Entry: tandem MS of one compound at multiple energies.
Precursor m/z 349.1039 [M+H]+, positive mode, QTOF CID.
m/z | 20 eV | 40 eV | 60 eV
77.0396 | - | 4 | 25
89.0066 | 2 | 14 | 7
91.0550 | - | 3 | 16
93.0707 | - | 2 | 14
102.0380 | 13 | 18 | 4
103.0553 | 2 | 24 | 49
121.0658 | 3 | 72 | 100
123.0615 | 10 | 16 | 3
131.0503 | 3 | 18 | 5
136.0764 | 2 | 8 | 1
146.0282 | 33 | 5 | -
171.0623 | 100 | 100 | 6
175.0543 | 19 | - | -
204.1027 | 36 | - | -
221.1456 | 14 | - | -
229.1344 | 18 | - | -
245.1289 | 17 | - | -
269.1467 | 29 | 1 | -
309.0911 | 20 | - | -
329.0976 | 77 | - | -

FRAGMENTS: 329.0976 C14H18FN2O4S+, 309.0911 C14H17N2O4S+, 269.1467 C14H19F2N2O+, 245.1289 C14H17N2O2+, 171.0623 C9H9F2O+, 89.0066 C3H5OS+
FORMULA: C14H18F2N2O4S
SMILES: CN1CCC(C(=O)NCCc2ccc(OC(F)F)cc2)S1(=O)=O
